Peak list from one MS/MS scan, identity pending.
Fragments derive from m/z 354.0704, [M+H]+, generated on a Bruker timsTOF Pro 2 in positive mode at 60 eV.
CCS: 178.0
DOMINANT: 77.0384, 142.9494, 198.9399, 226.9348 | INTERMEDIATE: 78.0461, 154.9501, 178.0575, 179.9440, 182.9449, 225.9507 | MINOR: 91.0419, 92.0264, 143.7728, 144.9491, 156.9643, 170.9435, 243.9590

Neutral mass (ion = [M+H]+): 354.0704 - 1.0073 = 353.0631 Da.
Elemental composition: C16H20BrNO3, +1.3 ppm, RDBE 7.
Candidate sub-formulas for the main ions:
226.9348 C8H4BrO3+, loss of C8H17N
225.9507 C8H5BrNO2+, loss of C8H16O
198.9399 C7H4BrO2+, loss of C9H17NO
182.9449 C7H4BrO+, loss of C9H17NO2
156.9643 C6H6Br+, loss of C10H15NO3
154.9501 C6H4Br+, loss of C10H17NO3
92.0264 C6H4O+, loss of C10H17BrNO2
78.0461 C6H6+, loss of C10H15BrNO3
77.0384 C6H5+, loss of C10H16BrNO3; phenyl
Which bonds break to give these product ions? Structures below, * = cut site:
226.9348 *C(=O)c1cc(Br)cc(C(=O)O)c1
198.9399 *c1cc(Br)cc(C(=O)O)c1
156.9643 *c1cc(*)cc(Br)c1
154.9501 *c1cc(*)cc(Br)c1
Pretty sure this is CC(C)N(CC1CCC1)C(=O)c1cc(Br)cc(C(=O)O)c1 - formula checks out as C16H20BrNO3.
